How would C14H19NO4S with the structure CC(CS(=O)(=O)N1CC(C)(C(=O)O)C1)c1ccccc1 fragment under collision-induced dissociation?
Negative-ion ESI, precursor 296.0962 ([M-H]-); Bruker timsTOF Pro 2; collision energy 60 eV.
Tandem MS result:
63.963:100[O2S-] 64.971:85[HO2S-] 85.029:12[C4H5O2-] 114.056:7[C5H8NO2-] 116.017:4[C4H6NOS-]
CCS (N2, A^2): 168.1
